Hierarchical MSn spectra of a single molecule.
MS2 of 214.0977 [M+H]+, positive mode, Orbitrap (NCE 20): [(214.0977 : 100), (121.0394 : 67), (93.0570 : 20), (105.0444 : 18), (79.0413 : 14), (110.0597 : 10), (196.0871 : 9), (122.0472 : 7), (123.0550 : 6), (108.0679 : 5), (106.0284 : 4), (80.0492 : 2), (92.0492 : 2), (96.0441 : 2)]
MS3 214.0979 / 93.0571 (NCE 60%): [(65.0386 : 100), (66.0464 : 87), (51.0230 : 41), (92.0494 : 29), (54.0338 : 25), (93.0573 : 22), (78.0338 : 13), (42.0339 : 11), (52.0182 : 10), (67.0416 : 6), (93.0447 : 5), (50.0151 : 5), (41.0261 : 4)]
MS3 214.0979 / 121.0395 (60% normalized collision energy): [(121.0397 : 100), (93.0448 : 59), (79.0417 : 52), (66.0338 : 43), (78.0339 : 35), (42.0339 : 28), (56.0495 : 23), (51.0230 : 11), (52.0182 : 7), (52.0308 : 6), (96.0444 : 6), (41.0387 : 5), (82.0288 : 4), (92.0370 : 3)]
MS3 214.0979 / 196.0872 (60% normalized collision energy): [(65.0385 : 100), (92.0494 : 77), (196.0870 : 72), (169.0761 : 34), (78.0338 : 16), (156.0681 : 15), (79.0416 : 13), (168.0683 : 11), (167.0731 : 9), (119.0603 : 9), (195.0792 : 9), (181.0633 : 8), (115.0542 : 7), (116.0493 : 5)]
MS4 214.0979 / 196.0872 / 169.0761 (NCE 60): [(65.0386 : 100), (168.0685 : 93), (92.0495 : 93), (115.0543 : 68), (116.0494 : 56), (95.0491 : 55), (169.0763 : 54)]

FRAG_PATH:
C12H12N3O+, minus C6H5N2O gives C6H7N+
C12H12N3O+, minus C6H7N gives C6H5N2O+
C12H12N3O+, minus H2O gives C12H10N3+, minus CHN gives C11H9N2+
Best-fit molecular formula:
C12H11N3O
Structure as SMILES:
O=C(NNc1ccccc1)c1ccncc1
